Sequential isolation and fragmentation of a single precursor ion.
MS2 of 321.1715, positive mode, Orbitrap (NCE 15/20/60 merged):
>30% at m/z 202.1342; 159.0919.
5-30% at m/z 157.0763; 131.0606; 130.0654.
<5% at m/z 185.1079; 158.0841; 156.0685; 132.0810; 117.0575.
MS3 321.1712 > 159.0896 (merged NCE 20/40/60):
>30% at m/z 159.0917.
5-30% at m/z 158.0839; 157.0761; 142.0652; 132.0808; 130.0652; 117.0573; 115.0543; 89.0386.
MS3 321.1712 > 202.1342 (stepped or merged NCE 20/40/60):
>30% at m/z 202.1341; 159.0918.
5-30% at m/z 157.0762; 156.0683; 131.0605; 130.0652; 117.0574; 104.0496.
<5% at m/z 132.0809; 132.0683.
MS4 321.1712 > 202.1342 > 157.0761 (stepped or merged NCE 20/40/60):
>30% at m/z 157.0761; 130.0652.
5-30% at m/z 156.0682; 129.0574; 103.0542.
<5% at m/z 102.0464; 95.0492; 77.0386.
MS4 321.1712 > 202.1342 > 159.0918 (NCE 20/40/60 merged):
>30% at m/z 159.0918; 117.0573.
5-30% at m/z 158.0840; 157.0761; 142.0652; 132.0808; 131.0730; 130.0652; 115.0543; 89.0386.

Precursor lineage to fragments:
C19H21N4O+ -(C7H5NO)-> C12H16N3+ -(C2H7N)-> C10H9N2+
C19H21N4O+ -(C7H5NO)-> C12H16N3+ -(C2H5N)-> C10H11N2+
Adduct	[M+H]+
Formula	C19H20N4O
Smiles	O=C(Nc1ccccc1)N1CCN(c2cccc3[nH]ccc23)CC1
Name	iGOT1-01
